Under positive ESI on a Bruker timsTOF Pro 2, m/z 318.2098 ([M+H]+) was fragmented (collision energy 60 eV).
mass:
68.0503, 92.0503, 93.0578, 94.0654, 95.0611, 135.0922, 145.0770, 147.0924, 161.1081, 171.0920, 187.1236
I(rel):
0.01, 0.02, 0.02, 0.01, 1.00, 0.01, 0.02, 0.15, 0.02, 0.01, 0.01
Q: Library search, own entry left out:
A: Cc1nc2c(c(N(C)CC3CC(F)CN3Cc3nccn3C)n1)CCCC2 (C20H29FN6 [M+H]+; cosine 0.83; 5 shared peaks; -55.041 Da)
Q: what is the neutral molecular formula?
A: C17H24FN5
Q: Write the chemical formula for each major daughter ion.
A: 147.0924 C9H11N2+, 95.0611 C5H7N2+
Q: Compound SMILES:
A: Cc1ccnc(N(C)CC2CC(F)CN2Cc2cnn(C)c2)c1
